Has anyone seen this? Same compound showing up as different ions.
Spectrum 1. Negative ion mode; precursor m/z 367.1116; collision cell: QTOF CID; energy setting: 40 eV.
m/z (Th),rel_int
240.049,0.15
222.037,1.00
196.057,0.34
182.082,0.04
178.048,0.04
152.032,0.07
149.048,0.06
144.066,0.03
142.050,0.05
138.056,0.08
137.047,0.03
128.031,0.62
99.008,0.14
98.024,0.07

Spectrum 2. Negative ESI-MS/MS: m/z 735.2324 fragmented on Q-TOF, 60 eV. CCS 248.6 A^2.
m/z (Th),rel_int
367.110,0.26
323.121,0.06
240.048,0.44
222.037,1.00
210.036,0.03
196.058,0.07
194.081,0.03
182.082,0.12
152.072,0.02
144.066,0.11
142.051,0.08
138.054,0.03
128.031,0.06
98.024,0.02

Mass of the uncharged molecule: 368.1189 from 367.1116 as [M-H]-; 368.1198 from 735.2324 as [2M-H]-.
1. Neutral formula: C17H18F2N2O5
2. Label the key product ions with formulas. from the [M-H]- precursor, 222.037 C11H6F2NO2-; 196.057 C10H8F2NO-; 138.056 C7H8NO2-; 128.031 C6H4F2N-; 99.008 C4H3O3-
3. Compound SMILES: O=C(O)CC1CN(C(=O)C2CC(=O)N(c3cc(F)cc(F)c3)C2)CCO1
4. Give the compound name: 2-{4-[1-(3,5-difluorophenyl)-5-oxopyrrolidine-3-carbonyl]morpholin-2-yl}acetic acid
